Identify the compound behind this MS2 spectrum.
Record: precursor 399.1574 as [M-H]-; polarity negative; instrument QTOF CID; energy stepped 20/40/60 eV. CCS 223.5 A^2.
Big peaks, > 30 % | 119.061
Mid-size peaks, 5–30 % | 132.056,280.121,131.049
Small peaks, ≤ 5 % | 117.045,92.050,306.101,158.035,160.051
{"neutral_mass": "400.1648", "precursor_ion": "C22H19N6O2-", "fragments": "280.121 C15H14N5O-, 132.056 C7H6N3-, 119.061 C7H7N2-, 117.045 C7H5N2-", "formula": "C22H20N6O2", "rdbe": "16", "groups": "urea; benzene ring; pyrazole", "smiles": "c1ccc(NC(=O)Nc2ccc(-c3noc(C4CCc5cn[nH]c5C4)n3)cc2)cc1", "name": "3-phenyl-1-{4-[5-(4,5,6,7-tetrahydro-1H-indazol-6-yl)-1,2,4-oxadiazol-3-yl]phenyl}urea"}
